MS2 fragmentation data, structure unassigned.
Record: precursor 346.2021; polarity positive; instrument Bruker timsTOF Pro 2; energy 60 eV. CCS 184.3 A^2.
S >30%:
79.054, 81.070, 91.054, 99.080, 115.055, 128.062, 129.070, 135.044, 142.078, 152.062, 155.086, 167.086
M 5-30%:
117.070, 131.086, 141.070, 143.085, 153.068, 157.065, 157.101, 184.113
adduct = [M+H]+
formula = C20H27NO4
groups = carboxylic acid, amide, benzene ring, piperidine
smiles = C1OCCCC1(C)C(=O)N1CCC(Cc2ccccc2C(=O)O)CC1
name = 2-{[1-(3-methyloxane-3-carbonyl)piperidin-4-yl]methyl}benzoic acid
